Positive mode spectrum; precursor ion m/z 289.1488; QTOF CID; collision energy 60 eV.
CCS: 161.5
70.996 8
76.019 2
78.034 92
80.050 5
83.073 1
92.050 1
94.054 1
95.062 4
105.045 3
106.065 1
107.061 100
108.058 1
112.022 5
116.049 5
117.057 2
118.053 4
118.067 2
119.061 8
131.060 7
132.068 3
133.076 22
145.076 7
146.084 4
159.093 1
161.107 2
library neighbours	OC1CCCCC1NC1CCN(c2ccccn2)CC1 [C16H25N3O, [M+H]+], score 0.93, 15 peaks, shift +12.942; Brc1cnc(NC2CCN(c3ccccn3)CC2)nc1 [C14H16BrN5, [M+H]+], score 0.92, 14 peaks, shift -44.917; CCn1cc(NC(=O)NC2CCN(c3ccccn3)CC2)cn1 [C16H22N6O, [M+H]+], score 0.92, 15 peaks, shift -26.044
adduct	[M+H]+
candidate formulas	C10H23F2N2O3P (+0.3 ppm), C15H20N4S (+2.3 ppm), C12H18F2N4O2 (+6.0 ppm); 18 CHNOPSFCl formulas within 10 ppm
formula	C15H20N4S
precursor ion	C15H21N4S+
fragments	145.076 C9H9N2+, 133.076 C8H9N2+, 131.060 C8H7N2+, 119.061 C7H7N2+, 116.049 C8H6N+, 107.061 C6H7N2+, 80.050 C5H6N+, 78.034 C5H4N+
smiles	Cc1nc(CNC2CCN(c3ccccn3)CC2)cs1
